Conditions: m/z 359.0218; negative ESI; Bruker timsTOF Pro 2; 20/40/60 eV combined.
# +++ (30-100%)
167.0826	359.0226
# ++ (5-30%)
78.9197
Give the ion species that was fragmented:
[M-H]-
Enter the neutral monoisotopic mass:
360.0285
Identify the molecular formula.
C14H15BrF2N2O2
Elemental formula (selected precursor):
C14H14BrF2N2O2-
Determine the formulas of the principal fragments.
167.0826 C8H11N2O2-; 78.9197 Br-
Identify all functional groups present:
amide, benzene ring, aryl fluoride, aryl bromide
Structure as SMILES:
NC(=O)C1CCCCC1NC(=O)c1cc(F)c(F)cc1Br
